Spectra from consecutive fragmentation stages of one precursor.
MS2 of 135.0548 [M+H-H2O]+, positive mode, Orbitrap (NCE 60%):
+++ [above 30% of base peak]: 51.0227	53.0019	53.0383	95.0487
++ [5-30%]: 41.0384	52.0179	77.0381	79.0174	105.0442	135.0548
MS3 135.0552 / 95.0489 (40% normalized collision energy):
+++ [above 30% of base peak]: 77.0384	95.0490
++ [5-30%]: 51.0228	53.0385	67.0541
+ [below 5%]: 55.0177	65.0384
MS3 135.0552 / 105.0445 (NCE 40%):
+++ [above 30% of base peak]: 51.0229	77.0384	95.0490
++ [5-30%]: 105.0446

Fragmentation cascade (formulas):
C7H7N2O+, minus CN2 gives C6H7O+
C7H7N2O+, minus CH2O gives C6H5N2+
formula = C7H8N2O2
smiles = O=C(O)c1cc2n(n1)CCC2
